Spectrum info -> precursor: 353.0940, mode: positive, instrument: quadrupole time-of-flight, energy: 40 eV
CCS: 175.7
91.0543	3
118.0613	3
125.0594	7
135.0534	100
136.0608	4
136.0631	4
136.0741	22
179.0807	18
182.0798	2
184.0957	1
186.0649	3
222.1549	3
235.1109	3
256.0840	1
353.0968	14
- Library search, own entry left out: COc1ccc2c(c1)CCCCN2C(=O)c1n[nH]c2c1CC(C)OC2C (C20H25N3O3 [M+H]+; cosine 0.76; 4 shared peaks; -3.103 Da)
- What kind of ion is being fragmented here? [M+Na]+
- Formula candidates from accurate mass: C11H24Cl2N4OS (0.0 ppm), C12H21F3N2OS2 (+0.1 ppm), C14H19FN2O4S (-0.5 ppm), C16H23ClO3S (-2.6 ppm), C17H15FN2O4 (+9.7 ppm); 72 CHNOPSFCl formulas within 10 ppm
- Anyone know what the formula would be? C14H19FN2O4S
- Assign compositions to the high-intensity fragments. 136.0741 C6H11NNaO+, 135.0534 C5H8N2NaO+, 125.0594 C7H9O2+
- Predicted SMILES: COCC1(C(N)=O)CCCN1S(=O)(=O)c1ccc(C)cc1F
